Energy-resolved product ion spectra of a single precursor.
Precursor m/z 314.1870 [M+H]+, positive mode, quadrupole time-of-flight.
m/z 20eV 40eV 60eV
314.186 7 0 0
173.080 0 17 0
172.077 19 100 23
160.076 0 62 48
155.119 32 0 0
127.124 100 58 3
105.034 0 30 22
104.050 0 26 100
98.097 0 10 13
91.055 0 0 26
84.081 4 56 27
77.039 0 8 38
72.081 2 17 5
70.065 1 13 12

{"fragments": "172.077 C11H10NO+; 160.076 C10H10NO+; 155.119 C8H15N2O+; 127.124 C7H15N2+; 98.097 C6H12N+; 84.081 C5H10N+; 77.039 C6H5+; 72.081 C4H10N+", "formula": "C18H23N3O2", "smiles": "CCC1C(=O)NCCCN1Cc1oc(-c2ccccc2)nc1C"}
